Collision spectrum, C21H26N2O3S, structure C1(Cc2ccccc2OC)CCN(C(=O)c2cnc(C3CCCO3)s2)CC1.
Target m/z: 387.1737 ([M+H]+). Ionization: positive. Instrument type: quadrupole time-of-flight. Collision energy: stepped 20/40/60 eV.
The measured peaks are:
mz 91.0548 intens 8 "C7H7+"
mz 110.0605 intens 5 "C6H8NO+"
mz 121.0653 intens 8 "C8H9O+"
mz 136.0220 intens 6 "C7H6NS+"
mz 137.0298 intens 14 "C7H7NS+"
mz 138.0013 intens 6 "C6H4NOS+"
mz 154.0324 intens 9 "C7H8NOS+"
mz 182.0274 intens 13 "C8H8NO2S+"
mz 193.0433 intens 6 "C9H9N2OS+"
mz 247.0906 intens 9 "C13H15N2OS+"
mz 369.1639 intens 15 "C21H25N2O2S+"
mz 387.1755 intens 100 "C21H27N2O3S+"
CCS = 204.4
